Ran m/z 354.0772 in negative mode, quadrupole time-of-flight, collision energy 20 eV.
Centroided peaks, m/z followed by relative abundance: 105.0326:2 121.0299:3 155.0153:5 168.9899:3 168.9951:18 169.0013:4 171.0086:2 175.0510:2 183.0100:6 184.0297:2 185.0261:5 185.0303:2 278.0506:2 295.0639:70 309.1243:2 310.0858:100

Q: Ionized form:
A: [M-H]-
Q: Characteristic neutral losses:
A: CO2 (carbon dioxide) to 310.0858
Q: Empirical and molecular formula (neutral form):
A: C14H17N3O6S
Q: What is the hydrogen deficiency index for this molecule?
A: 8
Q: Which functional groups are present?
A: carboxylic acid; methoxy; aniline nitrogen; sulfonamide; benzene ring; pyrazole
Q: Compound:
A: 2-{2-methoxy-5-[(3-methoxy-1-methyl-1H-pyrazol-4-yl)sulfamoyl]phenyl}acetic acid
Q: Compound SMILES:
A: COc1ccc(S(=O)(=O)Nc2cn(C)nc2OC)cc1CC(=O)O
